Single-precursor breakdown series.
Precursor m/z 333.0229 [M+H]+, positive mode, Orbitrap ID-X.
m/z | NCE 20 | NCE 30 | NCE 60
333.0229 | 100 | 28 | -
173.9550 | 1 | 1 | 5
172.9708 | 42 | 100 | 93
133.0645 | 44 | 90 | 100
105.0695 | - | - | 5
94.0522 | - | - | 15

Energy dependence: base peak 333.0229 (C15H14BrN2O2+) at low CE -> 133.0645 (C9H9O+) at high CE.
fragments	172.9708 C5H6BrN2+, 133.0645 C9H9O+, 94.0522 C5H6N2+
formula	C15H13BrN2O2
smiles	O=C(Cc1ccc2c(c1)CCO2)Nc1ccc(Br)cn1
